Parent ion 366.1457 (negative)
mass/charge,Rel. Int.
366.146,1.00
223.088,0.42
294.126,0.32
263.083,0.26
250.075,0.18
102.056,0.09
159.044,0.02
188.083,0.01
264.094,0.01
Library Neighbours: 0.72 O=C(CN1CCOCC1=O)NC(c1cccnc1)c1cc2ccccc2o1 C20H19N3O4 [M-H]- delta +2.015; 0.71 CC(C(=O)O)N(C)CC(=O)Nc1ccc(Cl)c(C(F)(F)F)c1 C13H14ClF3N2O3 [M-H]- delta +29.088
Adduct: [M-H]-
Neutral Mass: 367.1532
Formula: C20H21N3O4
Precursor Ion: C20H20N3O4-
Groups: amide, methoxy, benzene ring, pyridine, furan
Name: N-({[(1-benzofuran-2-yl)(pyridin-3-yl)methyl]carbamoyl}methyl)-2-methoxy-N-methylacetamide
Smiles: COCC(=O)N(C)CC(=O)NC(c1cccnc1)c1cc2ccccc2o1
Instrument: Bruker timsTOF Pro 2
Collision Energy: 20 eV
Ccs: 192.3
